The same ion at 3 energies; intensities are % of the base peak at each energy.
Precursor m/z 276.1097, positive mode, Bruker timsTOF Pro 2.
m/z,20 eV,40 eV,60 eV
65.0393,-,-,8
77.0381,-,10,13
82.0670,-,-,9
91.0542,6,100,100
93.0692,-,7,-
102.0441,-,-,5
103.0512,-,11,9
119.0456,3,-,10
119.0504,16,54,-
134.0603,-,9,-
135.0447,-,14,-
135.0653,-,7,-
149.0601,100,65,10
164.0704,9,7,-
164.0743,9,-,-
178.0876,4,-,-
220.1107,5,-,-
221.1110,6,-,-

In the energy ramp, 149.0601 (C9H9O2+) starts as the base peak and 91.0542 (C7H7+) ends as it.
How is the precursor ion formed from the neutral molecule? [M+H]+
Top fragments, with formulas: 149.0601 C9H9O2+; 135.0447 C8H7O2+; 119.0504 C8H7O+; 91.0542 C7H7+; 77.0381 C6H5+
Best-fit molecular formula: C12H13N5O3
Deduced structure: O=C(Cn1cnnn1)NCCc1ccc2c(c1)OCO2
